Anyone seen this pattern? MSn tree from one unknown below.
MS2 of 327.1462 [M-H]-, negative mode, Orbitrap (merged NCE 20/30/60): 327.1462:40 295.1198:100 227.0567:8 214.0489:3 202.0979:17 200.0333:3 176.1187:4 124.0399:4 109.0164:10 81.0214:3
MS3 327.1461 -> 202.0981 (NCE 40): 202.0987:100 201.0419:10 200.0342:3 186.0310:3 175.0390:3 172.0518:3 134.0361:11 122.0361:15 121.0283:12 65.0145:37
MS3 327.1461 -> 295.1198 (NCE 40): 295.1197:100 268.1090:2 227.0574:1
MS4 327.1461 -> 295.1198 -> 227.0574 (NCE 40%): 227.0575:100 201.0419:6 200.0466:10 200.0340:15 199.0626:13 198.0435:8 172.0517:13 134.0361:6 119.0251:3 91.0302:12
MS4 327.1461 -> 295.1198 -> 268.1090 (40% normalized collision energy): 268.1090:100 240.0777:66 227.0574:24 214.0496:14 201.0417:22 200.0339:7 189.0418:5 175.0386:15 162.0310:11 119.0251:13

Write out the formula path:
C17H19N4O3- -(C6H7NO2)-> C11H12N3O-
C17H19N4O3- -(CH4O)-> C16H15N4O2- -(C5H8)-> C11H7N4O2-
C17H19N4O3- -(CH4O)-> C16H15N4O2- -(CHN)-> C15H14N3O2-
{"formula": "C17H20N4O3", "smiles": "COc1cc[nH]c(=O)c1C(=O)Nc1cc(C2CC3CCC2C3)[nH]n1"}
